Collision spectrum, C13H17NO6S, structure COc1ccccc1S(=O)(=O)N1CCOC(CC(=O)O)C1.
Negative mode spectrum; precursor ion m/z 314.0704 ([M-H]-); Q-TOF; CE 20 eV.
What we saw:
> 105.033/7 = C7H5O-
> 108.022/3 = C6H4O2-
> 171.011/28 = C7H7O3S-
> 230.049/100 = C9H12NO4S-
